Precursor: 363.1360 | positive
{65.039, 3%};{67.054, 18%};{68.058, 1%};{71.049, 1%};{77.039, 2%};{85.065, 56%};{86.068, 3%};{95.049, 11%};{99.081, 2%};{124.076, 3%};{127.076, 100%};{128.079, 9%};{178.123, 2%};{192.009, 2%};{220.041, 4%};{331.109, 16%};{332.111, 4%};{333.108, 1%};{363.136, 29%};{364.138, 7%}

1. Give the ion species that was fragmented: [M+H]+
2. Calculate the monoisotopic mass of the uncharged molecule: 362.1276
3. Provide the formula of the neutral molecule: C16H21F3N2O2S
4. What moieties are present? amide; methoxy; piperidine; thiazole; trifluoromethyl
5. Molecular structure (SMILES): COCCC1(C(=O)N2CCC(c3nc(C(F)(F)F)cs3)CC2)CC1
6. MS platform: Bruker timsTOF Pro 2
7. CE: stepped 20/40/60 eV
8. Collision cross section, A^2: 179.1
